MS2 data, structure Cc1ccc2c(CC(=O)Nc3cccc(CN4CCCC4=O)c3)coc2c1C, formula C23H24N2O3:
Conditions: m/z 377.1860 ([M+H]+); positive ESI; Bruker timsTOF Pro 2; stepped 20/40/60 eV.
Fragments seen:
91.055 [10]
98.060 [10]
106.065 [21]
115.054 [8]
116.062 [7]
123.081 [9]
132.045 [16]
143.073 [26]
146.062 [11]
152.050 [21]
159.081 [39]
170.061 [57]
171.068 [60]
191.118 [10]
221.121 [7]
236.144 [11]
250.123 [19]
264.138 [22]
292.134 [100]
377.187 [81]
Ion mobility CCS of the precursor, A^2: 195.2
